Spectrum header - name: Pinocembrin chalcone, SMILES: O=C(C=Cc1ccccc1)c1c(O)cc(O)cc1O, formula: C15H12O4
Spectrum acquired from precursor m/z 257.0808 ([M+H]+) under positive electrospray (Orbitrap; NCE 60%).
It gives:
abundant, over 30%: 103.054 153.018
less abundant, 5 to 30%: 67.018 68.997 69.033 79.054 91.054 95.049 131.049
low abundance, up to 5%: 43.018 83.013 97.028
